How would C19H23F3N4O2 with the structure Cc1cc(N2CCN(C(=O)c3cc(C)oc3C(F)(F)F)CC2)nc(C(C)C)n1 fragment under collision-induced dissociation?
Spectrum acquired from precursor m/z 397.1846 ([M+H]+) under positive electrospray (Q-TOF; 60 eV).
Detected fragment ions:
Large (> 30 %) at m/z 177.016 [C7H4F3O2+].
Medium (5–30 %) at m/z 381.154 [C18H20F3N4O2+] / 246.074 [C11H11F3NO2+] / 178.134 [C10H16N3+] / 164.118 [C9H14N3+] / 162.103 [C9H12N3+] / 150.108 / 149.021 [C6H4F3O+] / 136.095 / 121.026 [C5H4F3+] / 101.020 [C5H3F2+].
Small (≤ 5 %) at m/z 127.019.
CCS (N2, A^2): 193.2
